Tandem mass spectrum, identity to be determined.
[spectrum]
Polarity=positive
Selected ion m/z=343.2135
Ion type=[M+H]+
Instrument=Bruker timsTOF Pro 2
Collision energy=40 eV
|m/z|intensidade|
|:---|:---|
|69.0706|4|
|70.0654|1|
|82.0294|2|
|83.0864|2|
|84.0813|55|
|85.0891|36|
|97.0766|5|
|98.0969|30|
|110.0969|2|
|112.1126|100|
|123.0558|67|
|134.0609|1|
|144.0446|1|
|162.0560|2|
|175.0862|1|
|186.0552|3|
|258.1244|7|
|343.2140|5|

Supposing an [M+H]+ ion, M works out to 343.2135 - 1.0073 = 342.2062 Da.
Elemental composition C19H26N4O2 (+1.9 ppm, RDBE 9), picked from 35 formulas within 10 ppm.
Breaking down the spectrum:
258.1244 C14H16N3O2+, loss of C5H11N
186.0552 C11H8NO2+, loss of C8H19N3
123.0558 C6H7N2O+, loss of C13H20N2O
112.1126 C7H14N+, loss of C12H13N3O2
98.0969 C6H12N+, loss of C13H15N3O2
97.0766 C5H9N2+, loss of C14H18N2O2
85.0891 C5H11N+, loss of C14H16N3O2
84.0813 C5H10N+, loss of C14H17N3O2
69.0706 C5H9+, loss of C14H18N4O2
The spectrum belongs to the C19H26N4O2 compound Cc1c(C(=O)Nc2ccc(OCCN3CCC(C)C3)cc2)cnn1C.
The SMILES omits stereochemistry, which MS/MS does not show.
